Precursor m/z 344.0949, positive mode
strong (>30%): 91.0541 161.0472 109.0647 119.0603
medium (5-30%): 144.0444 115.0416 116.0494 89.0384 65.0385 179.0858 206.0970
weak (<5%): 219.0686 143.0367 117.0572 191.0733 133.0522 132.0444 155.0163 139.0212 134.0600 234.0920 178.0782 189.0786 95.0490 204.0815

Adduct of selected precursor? [M+H]+. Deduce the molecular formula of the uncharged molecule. C18H17NO4S. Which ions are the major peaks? 161.0472 C9H7NO2+, 144.0444 C9H6NO+, 116.0494 C8H6N+, 115.0416 C8H5N+, 91.0541 C7H7+. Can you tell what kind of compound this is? Indoles and derivatives / Indolecarboxylic acids and derivatives. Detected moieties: ester, benzene ring, indole. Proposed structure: CCOC(=O)c1cc2ccccc2n1S(=O)(=O)c1ccc(C)cc1. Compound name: NOD-IN-1. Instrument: Orbitrap ID-X. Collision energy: NCE 60.
